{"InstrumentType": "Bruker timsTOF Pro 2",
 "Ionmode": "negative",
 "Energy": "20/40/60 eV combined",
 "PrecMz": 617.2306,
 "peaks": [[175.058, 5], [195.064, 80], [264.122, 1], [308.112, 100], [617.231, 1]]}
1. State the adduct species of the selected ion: [2M-H]-
2. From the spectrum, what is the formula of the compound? C13H18F3NO4
3. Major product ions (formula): 195.064 C8H10F3O2-
4. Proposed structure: O=C(O)C1COCCN1C(=O)C1CCCC(C(F)(F)F)C1
5. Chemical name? 4-[3-(trifluoromethyl)cyclohexanecarbonyl]morpholine-3-carboxylic acid
